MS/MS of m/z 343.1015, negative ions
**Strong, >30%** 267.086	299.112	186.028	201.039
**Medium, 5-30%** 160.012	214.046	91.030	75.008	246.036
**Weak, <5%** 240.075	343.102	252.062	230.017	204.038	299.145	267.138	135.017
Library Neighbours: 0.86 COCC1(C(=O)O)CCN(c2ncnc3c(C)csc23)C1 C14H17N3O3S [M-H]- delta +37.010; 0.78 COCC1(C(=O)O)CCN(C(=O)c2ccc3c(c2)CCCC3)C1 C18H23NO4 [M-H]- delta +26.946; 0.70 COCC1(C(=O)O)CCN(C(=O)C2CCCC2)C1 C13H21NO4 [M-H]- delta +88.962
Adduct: [M-H]-
Formula: C14H15F3N4O3
Rdbe: 8
Smiles: COCC1(C(=O)O)CCN(c2nccn3nc(C(F)(F)F)cc23)C1
Instrument: Orbitrap ID-X
Collision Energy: NCE 30%
